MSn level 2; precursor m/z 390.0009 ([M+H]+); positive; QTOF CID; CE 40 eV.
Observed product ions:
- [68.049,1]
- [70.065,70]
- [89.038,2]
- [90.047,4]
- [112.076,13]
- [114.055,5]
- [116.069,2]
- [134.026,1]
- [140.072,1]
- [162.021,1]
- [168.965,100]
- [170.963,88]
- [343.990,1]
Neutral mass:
388.9933
Identify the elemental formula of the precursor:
C14H17BrNO5S+
Key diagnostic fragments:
70.065 = pyrrolinium (proline/pyrrolidine immonium)
Formula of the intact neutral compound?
C14H16BrNO5S
Connectivity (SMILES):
C1CCN(C(=O)CS(=O)(=O)Cc2cccc(Br)c2)C1C(=O)O
